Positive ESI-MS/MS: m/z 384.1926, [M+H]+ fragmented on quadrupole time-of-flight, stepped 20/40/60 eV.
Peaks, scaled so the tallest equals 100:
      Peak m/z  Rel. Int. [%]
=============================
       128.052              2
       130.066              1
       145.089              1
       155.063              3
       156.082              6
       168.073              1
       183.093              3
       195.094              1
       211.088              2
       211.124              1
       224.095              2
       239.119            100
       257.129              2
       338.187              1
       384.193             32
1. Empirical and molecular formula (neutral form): C21H25N3O4
2. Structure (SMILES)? CCc1ccc(-n2nc(C(=O)N3CC(C)OC(C(=O)O)C3)c3c2CCC3)cc1
